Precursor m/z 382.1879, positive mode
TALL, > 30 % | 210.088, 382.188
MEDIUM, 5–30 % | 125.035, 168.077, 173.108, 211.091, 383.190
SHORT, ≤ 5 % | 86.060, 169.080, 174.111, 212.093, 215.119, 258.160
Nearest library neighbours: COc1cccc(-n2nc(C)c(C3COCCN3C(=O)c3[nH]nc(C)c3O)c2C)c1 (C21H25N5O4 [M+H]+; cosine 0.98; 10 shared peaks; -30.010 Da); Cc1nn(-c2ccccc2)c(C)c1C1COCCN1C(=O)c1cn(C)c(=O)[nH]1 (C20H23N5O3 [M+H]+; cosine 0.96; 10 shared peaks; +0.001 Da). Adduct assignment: [M+H]+. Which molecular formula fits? C20H23N5O3. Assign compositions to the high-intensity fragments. 210.088 C9H12N3O3+, 173.108 C11H13N2+, 168.077 C7H10N3O2+. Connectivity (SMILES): Cc1n[nH]c(C(=O)N2CCOCC2c2c(C)nn(-c3ccccc3)c2C)c1O. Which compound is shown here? 5-[3-(3,5-dimethyl-1-phenyl-1H-pyrazol-4-yl)morpholine-4-carbonyl]-3-methyl-1H-pyrazol-4-ol. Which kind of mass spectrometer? Bruker timsTOF Pro 2. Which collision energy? 20 eV. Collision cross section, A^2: 195.3.
